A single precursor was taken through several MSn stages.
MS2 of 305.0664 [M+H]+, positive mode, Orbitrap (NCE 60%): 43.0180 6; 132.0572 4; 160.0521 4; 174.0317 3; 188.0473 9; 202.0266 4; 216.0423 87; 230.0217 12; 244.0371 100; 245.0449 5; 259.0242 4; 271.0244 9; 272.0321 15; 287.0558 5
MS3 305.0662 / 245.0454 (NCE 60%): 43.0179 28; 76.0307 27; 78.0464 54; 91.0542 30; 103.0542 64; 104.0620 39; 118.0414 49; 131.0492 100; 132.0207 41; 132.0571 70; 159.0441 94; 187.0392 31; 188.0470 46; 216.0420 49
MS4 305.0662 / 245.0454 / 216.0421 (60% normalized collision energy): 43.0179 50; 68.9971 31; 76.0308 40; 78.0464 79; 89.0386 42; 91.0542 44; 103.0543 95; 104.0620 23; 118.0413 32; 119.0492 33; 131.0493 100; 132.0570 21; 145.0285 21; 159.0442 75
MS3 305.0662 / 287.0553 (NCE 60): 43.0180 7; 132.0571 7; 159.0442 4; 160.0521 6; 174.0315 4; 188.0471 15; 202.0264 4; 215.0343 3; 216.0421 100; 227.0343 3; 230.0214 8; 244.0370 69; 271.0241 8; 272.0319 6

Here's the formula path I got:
C15H13O7+, minus C2H4O2 gives C13H9O5+, minus CHO gives C12H8O4+
C15H13O7+, minus H2O gives C15H11O6+
FORMULA	C15H12O7
SMILES	O(C)c1cc2oc3c(c(=O)c2c(C(=O)O)c1O)COC(C)=C3
